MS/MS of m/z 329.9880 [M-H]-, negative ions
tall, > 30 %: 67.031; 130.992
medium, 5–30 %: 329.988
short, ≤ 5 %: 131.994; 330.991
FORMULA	C12H11Cl2N3O2S
FRAGMENTS	130.992 C3H3N2O2S-; 67.031 C3H3N2-
GROUPS	sulfonamide, benzene ring, imidazole, aryl chloride
SMILES	O=S(=O)(c1c[nH]cn1)N1CCc2cc(Cl)cc(Cl)c2C1
INSTRUMENT	Bruker timsTOF Pro 2
COLLISION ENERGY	20/40/60 eV combined
CCS	168.3
